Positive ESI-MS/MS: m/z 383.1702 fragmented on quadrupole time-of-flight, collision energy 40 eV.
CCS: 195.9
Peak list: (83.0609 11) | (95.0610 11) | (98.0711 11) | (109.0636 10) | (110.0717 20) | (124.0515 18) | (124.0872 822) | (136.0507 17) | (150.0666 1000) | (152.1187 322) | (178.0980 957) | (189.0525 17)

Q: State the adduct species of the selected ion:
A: [M+H]+
Q: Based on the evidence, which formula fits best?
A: C18H21F3N4O2
Q: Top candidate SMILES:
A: COc1ccc(C(NC(=O)Nc2cc(C3CCC3)nn2C)C(F)F)cc1F
